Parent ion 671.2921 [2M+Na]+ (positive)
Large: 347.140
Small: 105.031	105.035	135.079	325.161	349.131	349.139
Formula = C16H24N2O3S
Diagnostic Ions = 105.035 = benzoyl
Groups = amide; sulfonamide; benzene ring; piperidine
Smiles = CCCS(=O)(=O)NCC1CCN(C(=O)c2ccccc2)CC1
Instrument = Bruker timsTOF Pro 2
Collision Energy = 60 eV
Ccs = 251.6
